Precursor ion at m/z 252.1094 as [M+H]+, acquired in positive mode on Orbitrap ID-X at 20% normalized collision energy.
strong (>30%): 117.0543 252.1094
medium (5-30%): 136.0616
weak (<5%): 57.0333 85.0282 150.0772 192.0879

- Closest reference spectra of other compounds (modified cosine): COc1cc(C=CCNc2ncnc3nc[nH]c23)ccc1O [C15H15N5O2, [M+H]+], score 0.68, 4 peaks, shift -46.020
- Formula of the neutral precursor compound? C10H13N5O3
- Compound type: Purines and purine derivatives
- Annotated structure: COC(=O)C(O)CCn1cnc2c(N)ncnc21
